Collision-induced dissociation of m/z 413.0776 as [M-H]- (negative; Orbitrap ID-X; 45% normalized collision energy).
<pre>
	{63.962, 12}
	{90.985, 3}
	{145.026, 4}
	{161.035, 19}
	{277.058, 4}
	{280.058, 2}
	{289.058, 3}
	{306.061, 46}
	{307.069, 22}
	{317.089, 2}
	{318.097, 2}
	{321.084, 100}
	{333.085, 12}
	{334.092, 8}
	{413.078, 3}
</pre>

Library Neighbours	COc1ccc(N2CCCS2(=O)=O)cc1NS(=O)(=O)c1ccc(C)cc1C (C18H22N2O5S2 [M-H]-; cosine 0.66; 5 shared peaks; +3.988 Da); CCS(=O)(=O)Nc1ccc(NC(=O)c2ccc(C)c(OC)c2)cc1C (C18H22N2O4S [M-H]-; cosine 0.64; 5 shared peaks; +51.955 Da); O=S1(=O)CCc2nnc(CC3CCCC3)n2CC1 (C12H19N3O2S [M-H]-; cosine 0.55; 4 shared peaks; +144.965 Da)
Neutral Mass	414.0861
Candidate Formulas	C21H16F2N2O3S (-0.2 ppm), C14H16F2N8OS2 (-1.9 ppm), C18H17F3N2O4S (-3.0 ppm), C19H21F2O4PS (-4.2 ppm); 136 CHNOPSFCl formulas within 5 ppm
Formula	C18H17F3N2O4S
Fragments	333.085 C17H12F3N2O2-, 321.084 C16H12F3N2O2-, 63.962 O2S-
Smiles	COc1ccc(N2CCCS2(=O)=O)cc1NC(=O)c1cccc(C(F)(F)F)c1
